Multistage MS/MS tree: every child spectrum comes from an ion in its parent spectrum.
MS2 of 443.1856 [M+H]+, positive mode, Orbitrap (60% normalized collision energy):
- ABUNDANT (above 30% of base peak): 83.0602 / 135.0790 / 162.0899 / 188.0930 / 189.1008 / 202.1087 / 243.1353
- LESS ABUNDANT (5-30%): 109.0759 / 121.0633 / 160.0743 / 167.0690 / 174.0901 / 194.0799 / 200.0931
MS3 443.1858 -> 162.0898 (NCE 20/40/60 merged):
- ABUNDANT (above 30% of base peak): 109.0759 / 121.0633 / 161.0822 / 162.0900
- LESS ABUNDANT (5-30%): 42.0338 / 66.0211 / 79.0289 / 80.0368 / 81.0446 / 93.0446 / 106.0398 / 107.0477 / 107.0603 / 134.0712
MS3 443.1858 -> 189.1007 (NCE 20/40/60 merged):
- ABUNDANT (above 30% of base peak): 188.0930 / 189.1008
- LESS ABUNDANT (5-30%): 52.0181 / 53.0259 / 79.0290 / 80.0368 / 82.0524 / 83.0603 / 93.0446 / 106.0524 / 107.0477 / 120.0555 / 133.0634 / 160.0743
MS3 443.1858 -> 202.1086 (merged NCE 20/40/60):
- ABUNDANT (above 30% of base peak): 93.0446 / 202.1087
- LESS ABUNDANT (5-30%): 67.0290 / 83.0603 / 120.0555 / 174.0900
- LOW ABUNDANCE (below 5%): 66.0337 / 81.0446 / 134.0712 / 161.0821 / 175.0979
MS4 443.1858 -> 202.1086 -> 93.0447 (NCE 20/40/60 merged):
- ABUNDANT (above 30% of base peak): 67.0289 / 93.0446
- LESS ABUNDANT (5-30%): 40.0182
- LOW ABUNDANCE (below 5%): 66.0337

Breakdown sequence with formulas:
C21H27N6O3S+ -(C13H17N2O3S)-> C8H10N4+
C21H27N6O3S+ -(C12H16NO3S)-> C9H11N5+
C21H27N6O3S+ -(C11H15NO3S)-> C10H12N5+
formula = C21H26N6O3S
smiles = C1CN(c2cc(-n3ccnc3C)ncn2)CCN1S(=O)(=O)c1cc(OC)c(C)cc1C
